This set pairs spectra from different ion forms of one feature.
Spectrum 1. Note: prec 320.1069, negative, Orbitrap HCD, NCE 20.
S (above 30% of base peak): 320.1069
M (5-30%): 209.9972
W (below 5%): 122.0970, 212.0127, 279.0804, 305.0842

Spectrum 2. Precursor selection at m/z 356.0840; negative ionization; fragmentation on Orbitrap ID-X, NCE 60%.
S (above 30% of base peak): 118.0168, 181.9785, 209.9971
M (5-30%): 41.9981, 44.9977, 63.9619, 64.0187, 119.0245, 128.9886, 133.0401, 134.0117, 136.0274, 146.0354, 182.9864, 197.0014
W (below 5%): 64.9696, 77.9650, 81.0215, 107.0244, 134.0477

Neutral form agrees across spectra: 321.1142 from 320.1069 as [M-H]-; 321.1146 from 356.0840 as [M+Cl]-.
FORMULA: C15H19N3O3S
FRAGMENTS: from the [M+Cl]- precursor, 209.9971 C7H4N3O3S-, 182.9864 C6H3N2O3S-, 133.0401 C7H5N2O-, 119.0245 C6H3N2O-, 63.9619 O2S-
SMILES: c1nc2onc(C)c2cc1S(=O)(=O)NCCC1=CCCCC1
